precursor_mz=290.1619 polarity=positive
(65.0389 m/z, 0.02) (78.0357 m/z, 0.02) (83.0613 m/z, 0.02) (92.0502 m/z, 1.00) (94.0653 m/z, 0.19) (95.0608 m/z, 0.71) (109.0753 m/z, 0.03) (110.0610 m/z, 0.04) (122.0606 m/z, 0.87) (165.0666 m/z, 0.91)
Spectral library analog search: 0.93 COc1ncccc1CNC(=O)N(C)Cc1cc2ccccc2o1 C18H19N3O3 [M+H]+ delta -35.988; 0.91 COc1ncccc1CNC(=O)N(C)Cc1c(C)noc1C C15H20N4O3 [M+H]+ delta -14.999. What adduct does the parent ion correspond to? [M+H]+. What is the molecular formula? C14H19N5O2. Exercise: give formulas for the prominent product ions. 165.0666 C8H9N2O2+, 122.0606 C7H8NO+, 95.0608 C5H7N2+, 94.0653 C6H8N+, 92.0502 C6H6N+. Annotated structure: COc1ncccc1CNC(=O)N(C)Cc1cnn(C)c1. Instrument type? Bruker timsTOF Pro 2. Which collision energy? 40 eV. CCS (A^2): 165.9.
